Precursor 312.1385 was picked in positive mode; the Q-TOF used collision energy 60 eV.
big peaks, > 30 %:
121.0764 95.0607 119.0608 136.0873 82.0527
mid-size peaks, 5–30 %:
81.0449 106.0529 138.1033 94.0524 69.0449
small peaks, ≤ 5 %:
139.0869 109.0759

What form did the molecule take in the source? [M+H]+
Which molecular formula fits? C14H21N3O3S
Formula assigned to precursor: C14H22N3O3S+
Fragment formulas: 121.0764 C7H9N2+; 119.0608 C7H7N2+; 95.0607 C5H7N2+
SMILES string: O=C(CS(=O)(=O)C1CCCC1)NC1CCc2nccn2C1
State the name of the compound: 2-(cyclopentanesulfonyl)-N-{5H,6H,7H,8H-imidazo[1,2-a]pyridin-6-yl}acetamide
